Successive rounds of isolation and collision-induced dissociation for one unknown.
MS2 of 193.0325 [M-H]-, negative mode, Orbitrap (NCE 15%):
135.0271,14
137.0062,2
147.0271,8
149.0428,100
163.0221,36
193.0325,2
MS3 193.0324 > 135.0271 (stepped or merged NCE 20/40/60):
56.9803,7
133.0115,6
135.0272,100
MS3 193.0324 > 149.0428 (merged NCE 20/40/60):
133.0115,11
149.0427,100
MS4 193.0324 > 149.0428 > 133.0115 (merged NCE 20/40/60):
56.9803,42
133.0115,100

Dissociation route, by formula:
C10H9O2S- -(C2H2O2)-> C8H7S-
C10H9O2S- -(CO2)-> C9H9S- -(CH4)-> C8H5S-
{"formula": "C10H10O2S", "smiles": "O=C(O)C1CCSc2ccccc21", "name": "Thiochroman-4-carboxylic Acid"}
